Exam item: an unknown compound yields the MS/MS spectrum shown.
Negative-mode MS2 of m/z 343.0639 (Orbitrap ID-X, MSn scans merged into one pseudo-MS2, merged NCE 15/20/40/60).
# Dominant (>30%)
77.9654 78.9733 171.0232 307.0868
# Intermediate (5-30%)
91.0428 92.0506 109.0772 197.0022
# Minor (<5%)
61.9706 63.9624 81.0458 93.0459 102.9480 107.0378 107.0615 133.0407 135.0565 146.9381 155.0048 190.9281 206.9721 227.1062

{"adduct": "[M+Cl]-", "neutral_losses": "ClH (hydrogen chloride) to 307.0868", "formula": "C13H16N4O3S", "smiles": "c1cc(NC(=O)c2cnn(CC)c2C)ccc1S(N)(=O)=O"}
